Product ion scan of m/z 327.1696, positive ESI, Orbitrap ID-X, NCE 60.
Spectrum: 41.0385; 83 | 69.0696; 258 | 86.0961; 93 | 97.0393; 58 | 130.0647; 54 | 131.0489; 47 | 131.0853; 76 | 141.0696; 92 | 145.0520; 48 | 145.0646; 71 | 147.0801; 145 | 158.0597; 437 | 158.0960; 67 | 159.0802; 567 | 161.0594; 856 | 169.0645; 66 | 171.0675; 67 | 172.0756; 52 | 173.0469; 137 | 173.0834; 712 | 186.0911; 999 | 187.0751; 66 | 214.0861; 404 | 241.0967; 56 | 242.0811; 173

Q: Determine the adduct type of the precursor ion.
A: [M+H]+
Q: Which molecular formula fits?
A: C19H22N2O3
Q: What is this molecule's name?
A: N-cyclopentyl-2-(5-(2-methyl-2,3-dihydrobenzofuran-5-yl)isoxazol-3-yl)acetamide
Q: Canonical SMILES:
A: CC1Cc2cc(-c3cc(CC(=O)NC4CCCC4)no3)ccc2O1
